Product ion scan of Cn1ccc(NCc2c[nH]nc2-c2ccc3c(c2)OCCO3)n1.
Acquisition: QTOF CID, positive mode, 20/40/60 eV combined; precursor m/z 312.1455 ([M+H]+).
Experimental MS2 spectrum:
104.050 3
107.014 3 C6H3O2+
110.072 51 C5H8N3+
119.061 3
131.062 9 C8H7N2+
132.045 5
147.057 13 C8H7N2O+
159.056 10 C9H7N2O+
175.051 5 C9H7N2O2+
188.071 5
203.083 100 C11H11N2O2+
215.082 63 C12H11N2O2+
CCS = 167.8
